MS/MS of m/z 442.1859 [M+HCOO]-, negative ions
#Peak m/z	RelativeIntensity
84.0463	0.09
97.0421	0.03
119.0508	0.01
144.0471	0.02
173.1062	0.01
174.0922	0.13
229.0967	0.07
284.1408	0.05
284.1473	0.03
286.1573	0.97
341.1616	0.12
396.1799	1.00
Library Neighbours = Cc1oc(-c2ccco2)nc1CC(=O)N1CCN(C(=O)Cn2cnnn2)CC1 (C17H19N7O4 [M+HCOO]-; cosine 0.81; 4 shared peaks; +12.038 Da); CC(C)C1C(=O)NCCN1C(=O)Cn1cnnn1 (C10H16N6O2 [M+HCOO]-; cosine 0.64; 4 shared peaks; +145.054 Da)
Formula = C19H23N7O3
Smiles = O=C(Cn1cnnn1)N1CCN(C(=O)c2ccc(CN3CCCC3=O)cc2)CC1
Instrument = Bruker timsTOF Pro 2
Collision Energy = stepped 20/40/60 eV
Ccs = 203.3
